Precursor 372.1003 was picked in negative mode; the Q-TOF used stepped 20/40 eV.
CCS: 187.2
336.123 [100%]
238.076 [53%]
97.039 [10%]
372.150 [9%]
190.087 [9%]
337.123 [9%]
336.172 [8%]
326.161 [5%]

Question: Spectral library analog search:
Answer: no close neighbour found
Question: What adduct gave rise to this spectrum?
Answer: [M+Cl]-
Question: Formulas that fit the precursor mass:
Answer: C15H20ClN5O2 (+1.0 ppm), C18H24FNS2 (-7.5 ppm), C12H24ClN5O2S (-9.0 ppm); 56 CHNOPSFCl formulas within 10 ppm
Question: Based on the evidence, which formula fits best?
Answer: C15H20ClN5O2
Question: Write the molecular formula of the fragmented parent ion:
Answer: C15H20Cl2N5O2-
Question: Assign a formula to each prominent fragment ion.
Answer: 336.123 C15H19ClN5O2-, 97.039 C4H5N2O-
Question: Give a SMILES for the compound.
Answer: CCc1n[nH]c(C(=O)NC2CCCC2Oc2cnn(C)c2)c1Cl
